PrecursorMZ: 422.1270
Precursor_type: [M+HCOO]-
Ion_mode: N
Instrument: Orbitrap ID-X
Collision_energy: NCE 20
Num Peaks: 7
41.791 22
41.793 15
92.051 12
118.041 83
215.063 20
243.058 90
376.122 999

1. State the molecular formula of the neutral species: C20H16FN5O2
2. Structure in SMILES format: O=C(Cn1nnc2ccccc21)NCc1ccc(Oc2cccnc2)c(F)c1
